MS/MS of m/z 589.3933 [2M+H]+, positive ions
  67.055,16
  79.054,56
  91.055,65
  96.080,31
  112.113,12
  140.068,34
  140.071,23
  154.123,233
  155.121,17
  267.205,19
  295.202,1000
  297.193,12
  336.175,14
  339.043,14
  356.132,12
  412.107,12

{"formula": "C16H26N2O3", "precursor_ion": "C32H53N4O6+", "rdbe": "5", "smiles": "CC1(C)CCCCN(C(=O)C(=O)N2CC3CCC(C2)O3)C1", "instrument": "Bruker timsTOF Pro 2", "collision_energy": "20/40/60 eV combined"}
